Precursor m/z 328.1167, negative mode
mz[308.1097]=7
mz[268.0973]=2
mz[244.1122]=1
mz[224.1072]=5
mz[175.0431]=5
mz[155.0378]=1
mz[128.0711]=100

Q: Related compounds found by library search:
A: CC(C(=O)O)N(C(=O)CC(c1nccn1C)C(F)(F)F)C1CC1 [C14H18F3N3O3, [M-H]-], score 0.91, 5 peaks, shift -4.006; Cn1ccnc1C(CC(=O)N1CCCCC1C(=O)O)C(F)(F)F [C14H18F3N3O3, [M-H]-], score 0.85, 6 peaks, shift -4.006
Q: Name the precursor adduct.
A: [M-H]-
Q: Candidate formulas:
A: C16H18F3NO3 (+0.3 ppm), C8H21Cl2N9O (-1.9 ppm), C11H16FN7O4 (-2.4 ppm), C13H20ClN5O3 (-4.5 ppm), C9H15F4N7O2 (+5.0 ppm); 27 CHNOPSFCl formulas within 5 ppm
Q: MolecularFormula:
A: C16H18F3NO3
Q: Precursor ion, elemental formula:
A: C16H17F3NO3-
Q: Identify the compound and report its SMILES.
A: N1(C(=O)CC(c2ccccc2)C(F)(F)F)CCCC(C(=O)O)C1
Q: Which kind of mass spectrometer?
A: Orbitrap ID-X
Q: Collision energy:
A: NCE 30%
